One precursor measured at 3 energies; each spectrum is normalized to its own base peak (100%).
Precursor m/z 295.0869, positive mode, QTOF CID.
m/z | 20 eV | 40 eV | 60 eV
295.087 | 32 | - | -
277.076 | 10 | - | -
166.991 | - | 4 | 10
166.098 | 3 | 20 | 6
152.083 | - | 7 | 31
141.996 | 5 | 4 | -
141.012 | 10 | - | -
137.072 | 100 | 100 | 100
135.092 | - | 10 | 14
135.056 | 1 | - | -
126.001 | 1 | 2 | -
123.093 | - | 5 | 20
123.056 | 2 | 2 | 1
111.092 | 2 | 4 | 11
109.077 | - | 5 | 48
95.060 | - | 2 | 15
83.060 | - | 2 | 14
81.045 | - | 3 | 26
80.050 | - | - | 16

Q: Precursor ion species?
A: [M+H]+
Q: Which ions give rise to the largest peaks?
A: 277.076 C12H13N4O2S+; 166.098 C8H12N3O+; 152.083 C7H10N3O+; 137.072 C7H9N2O+; 111.092 C6H11N2+; 109.077 C6H9N2+; 95.060 C5H7N2+; 83.060 C4H7N2+
Q: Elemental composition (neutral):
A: C12H14N4O3S
Q: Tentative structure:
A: CCc1cc(C(=O)NCc2nc(C(=O)O)cs2)n(C)n1
Q: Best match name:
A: 2-{[(3-ethyl-1-methyl-1H-pyrazol-5-yl)formamido]methyl}-1,3-thiazole-4-carboxylic acid
